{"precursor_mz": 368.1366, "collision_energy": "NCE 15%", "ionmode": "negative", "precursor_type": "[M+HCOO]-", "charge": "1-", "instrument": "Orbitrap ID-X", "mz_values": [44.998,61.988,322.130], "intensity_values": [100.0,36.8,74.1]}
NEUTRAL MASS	323.1382
FORMULA	C17H17N5O2
PRECURSOR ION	C18H18N5O4-
SMILES	O=C(Cn1cnc2nc3n(c2c1=O)CCC3)NCc1ccccc1
